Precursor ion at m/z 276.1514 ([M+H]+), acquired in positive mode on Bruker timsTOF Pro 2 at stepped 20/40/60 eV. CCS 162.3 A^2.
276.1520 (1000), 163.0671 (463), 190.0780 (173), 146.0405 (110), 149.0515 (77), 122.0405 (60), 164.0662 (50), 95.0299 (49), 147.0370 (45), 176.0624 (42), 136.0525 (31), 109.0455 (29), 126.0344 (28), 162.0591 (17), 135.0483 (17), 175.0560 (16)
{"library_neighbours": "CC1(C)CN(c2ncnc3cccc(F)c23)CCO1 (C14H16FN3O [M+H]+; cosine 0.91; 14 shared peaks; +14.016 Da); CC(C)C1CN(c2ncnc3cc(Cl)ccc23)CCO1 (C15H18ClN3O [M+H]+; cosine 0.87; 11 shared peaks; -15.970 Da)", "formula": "C15H18FN3O", "fragments": "190.0780 C10H9FN3+, 176.0624 C9H7FN3+, 149.0515 C8H6FN2+, 147.0370 C8H4FN2+", "diagnostic_ions": "109.0455 = fluorobenzyl", "smiles": "CCC1(C)CN(c2ncnc3ccc(F)cc23)CCO1"}
